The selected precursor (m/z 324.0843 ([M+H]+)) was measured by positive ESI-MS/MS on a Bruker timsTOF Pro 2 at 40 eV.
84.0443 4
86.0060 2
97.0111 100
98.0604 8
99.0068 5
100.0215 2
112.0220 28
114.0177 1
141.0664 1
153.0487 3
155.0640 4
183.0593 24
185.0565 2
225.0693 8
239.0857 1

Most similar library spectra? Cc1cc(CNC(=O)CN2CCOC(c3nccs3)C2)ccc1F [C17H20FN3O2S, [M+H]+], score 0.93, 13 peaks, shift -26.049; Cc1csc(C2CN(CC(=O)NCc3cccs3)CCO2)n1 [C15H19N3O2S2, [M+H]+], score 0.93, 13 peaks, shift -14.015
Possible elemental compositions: C8H15Cl2N9O (-2.0 ppm), C14H17N3O2S2 (+2.5 ppm), C19H14FNOS (-3.1 ppm), C13H22ClNO2S2 (-3.2 ppm), C13H19ClFNO3S (+3.7 ppm); 72 CHNOPSFCl formulas within 10 ppm
State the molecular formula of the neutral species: C14H17N3O2S2
In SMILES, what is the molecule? O=C(CN1CCOC(c2nccs2)C1)NCc1cccs1
